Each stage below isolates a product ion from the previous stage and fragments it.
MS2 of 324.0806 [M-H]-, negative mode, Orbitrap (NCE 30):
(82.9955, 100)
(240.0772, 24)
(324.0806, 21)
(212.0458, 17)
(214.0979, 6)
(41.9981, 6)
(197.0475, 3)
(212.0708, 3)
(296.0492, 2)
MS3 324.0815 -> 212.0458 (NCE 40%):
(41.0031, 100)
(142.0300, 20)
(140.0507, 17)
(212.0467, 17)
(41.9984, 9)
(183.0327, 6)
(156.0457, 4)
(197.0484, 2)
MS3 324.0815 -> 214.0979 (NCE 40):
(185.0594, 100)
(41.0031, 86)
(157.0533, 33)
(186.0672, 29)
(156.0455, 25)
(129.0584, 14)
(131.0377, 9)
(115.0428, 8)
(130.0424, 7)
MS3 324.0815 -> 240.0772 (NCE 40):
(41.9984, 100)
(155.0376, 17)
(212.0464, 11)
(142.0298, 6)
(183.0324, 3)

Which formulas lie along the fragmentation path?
C17H14N3O2S- -(C6H8S)-> C11H6N3O2-
C17H14N3O2S- -(C5H2OS)-> C12H12N3O-
C17H14N3O2S- -(C4H4S)-> C13H10N3O2-
formula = C17H15N3O2S
smiles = c1(C(=O)Nc2cccc(-c3ccc(OCC)nn3)c2)cccs1
